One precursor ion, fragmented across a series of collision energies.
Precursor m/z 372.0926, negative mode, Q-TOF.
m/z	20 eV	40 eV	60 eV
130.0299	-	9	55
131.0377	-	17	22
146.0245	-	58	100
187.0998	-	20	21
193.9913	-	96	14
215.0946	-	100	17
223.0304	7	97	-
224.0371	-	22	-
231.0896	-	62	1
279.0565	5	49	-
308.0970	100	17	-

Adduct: [M-H]-
Fragments: 279.0565 C13H13NO4S-; 131.0377 C8H5NO-; 130.0299 C8H4NO-
Formula: C16H20FNO6S
Smiles: CCS(=O)(=O)c1ccc(F)c(C(=O)N(CC(=O)O)C2CCOCC2)c1
